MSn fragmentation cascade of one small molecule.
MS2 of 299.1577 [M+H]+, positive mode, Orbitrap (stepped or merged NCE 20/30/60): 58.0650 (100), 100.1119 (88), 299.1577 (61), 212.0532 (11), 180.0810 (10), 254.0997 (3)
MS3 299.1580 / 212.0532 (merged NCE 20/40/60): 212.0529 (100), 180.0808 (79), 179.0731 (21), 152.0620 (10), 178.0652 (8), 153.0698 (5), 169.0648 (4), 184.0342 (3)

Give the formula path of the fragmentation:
C18H23N2S+, minus C5H13N gives C13H10NS+
1. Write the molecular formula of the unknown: C18H22N2S
2. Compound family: Organoheterocyclic compounds > Benzothiazines > Phenothiazines
3. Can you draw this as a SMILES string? CC(CN(C)C)CN1c2ccccc2Sc2ccccc21
4. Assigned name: trimeprazine
